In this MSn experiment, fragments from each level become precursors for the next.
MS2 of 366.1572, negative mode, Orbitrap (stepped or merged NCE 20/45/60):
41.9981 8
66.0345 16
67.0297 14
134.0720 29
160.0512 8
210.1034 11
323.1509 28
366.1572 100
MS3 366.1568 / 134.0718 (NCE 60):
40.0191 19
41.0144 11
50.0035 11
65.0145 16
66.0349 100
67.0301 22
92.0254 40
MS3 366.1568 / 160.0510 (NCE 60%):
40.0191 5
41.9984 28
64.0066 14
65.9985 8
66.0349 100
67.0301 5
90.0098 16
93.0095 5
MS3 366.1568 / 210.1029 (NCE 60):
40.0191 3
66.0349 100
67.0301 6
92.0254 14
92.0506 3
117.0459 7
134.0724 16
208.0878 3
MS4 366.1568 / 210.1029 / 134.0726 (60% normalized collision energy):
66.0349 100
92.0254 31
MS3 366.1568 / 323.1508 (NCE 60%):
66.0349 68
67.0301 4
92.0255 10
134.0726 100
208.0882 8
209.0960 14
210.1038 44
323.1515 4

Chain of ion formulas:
C19H20N5O3-, minus C12H12N2O3 gives C7H8N3-
C19H20N5O3-, minus C11H14N2O2 gives C8H6N3O-
C19H20N5O3-, minus C6H8N2O3 gives C13H12N3-, minus C6H4 gives C7H8N3-
C19H20N5O3-, minus CHNO gives C18H19N4O2-
Q: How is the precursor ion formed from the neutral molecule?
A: [M-H]-
Q: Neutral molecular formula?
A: C19H21N5O3
Q: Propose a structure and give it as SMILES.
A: Nc1nc(C2CC2)ncc1C(=O)Nc1cccc(C(=O)N2CCOCC2)c1
